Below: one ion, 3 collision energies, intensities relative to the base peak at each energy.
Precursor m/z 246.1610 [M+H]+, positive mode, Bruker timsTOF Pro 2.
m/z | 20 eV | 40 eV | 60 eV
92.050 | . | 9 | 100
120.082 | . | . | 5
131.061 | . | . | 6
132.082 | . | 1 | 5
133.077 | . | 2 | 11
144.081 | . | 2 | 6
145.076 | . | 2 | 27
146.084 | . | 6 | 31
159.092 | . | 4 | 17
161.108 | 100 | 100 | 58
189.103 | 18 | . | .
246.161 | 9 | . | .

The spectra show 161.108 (C10H13N2+) as the strongest signal at low energy, with 92.050 (C6H6N+) taking its place at high energy.
fragments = 189.103 C11H13N2O+; 161.108 C10H13N2+; 159.092 C10H11N2+; 146.084 C9H10N2+; 145.076 C9H9N2+; 133.077 C8H9N2+; 92.050 C6H6N+
formula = C14H19N3O
smiles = Cc1cccc(N2CCCC2C(=O)NC2CC2)n1
